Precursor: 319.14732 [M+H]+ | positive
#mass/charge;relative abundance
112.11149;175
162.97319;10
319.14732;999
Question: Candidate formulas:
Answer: C17H22N2O2S (-0.5 ppm), C17H19F5 (-2.0 ppm), C25H18 (-2.5 ppm); 24 CHNOPSFCl formulas within 5 ppm
Question: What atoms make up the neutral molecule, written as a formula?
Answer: C17H22N2O2S
Question: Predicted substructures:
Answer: tertiary amine, sulfonamide, benzene ring, piperidine
Question: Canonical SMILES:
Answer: CN1CCC(CNS(=O)(=O)c2cccc3ccccc23)CC1
Question: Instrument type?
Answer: Orbitrap ID-X
Question: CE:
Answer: NCE 20
